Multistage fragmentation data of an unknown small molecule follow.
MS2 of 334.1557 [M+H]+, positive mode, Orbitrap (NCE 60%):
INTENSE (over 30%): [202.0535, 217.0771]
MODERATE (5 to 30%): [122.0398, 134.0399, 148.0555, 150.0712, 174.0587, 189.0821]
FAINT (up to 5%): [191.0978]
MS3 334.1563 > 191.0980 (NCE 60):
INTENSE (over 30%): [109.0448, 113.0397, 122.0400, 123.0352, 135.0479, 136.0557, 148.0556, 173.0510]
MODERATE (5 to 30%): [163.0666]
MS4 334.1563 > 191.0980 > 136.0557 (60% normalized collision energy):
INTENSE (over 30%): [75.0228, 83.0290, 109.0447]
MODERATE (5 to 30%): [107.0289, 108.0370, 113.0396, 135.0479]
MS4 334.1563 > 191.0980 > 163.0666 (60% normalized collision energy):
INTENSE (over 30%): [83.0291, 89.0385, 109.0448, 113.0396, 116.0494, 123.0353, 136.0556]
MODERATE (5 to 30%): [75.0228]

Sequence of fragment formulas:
C17H21FN3O3+ -(C6H9NO3)-> C11H12FN2+ -(C3H5N)-> C8H7FN+
C17H21FN3O3+ -(C6H9NO3)-> C11H12FN2+ -(C2H4)-> C9H8FN2+
Q: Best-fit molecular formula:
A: C17H20FN3O3
Q: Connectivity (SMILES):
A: CCc1c(C(=O)NCC(C)CC(=O)O)cnn1-c1ccc(F)cc1
